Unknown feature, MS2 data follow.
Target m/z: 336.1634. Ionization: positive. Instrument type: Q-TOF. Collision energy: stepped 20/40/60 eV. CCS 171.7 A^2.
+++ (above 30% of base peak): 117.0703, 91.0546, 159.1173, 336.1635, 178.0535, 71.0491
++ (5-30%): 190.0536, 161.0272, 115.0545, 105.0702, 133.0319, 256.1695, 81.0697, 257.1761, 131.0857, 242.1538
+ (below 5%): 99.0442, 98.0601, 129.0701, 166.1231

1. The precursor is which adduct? [M+H]+
2. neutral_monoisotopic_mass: 335.1555
3. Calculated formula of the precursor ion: C18H26NO3S+
4. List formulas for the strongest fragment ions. 190.0536 C7H12NO3S+; 178.0535 C6H12NO3S+; 161.0272 C6H9O3S+; 159.1173 C12H15+; 117.0703 C9H9+; 115.0545 C9H7+; 105.0702 C8H9+; 91.0546 C7H7+
5. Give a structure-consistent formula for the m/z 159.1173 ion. C12H15+
6. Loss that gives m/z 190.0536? C11H14
7. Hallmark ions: 91.0546 = benzyl/tropylium
8. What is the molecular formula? C18H25NO3S
9. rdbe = 7
10. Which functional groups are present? amide, benzene ring, pyrrolidine
11. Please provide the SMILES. CC1C(Cc2ccccc2)CCN1C(=O)C1(S(C)(=O)=O)CCC1
12. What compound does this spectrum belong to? 3-benzyl-1-(1-methanesulfonylcyclobutanecarbonyl)-2-methylpyrrolidine
